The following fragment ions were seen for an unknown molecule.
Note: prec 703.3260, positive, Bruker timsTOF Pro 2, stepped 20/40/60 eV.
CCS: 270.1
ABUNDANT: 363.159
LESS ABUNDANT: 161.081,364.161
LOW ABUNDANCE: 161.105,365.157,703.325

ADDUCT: [2M+Na]+
FORMULA: C14H24N6O2S
SMILES: Cc1nn(C(C)C)c(C)c1S(=O)(=O)Nc1nc(C(C)C)nn1C
